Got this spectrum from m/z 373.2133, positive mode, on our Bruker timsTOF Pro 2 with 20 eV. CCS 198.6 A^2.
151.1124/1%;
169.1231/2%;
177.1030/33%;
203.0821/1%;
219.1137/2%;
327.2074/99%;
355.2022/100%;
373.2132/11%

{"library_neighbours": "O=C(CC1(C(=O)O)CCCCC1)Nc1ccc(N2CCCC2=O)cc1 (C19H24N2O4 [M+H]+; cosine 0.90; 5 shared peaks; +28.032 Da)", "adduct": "[M+H]+", "formula": "C21H28N2O4", "fragments": "355.2022 C21H27N2O3+; 327.2074 C20H27N2O2+; 177.1030 C10H13N2O+", "rdbe": "9", "smiles": "CC(CC(=O)O)(C(=O)Nc1ccc(N2CCCC2=O)cc1)C1CCCCC1"}
